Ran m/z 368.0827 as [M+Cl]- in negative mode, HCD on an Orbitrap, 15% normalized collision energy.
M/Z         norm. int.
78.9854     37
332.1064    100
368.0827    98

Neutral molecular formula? C16H19N3O3S
Index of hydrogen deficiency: 9
Please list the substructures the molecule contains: amide; aniline nitrogen; sulfonamide; benzene ring; pyridine
Structure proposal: Cc1ccc(N(CC(=O)NCc2ccncc2)S(C)(=O)=O)cc1
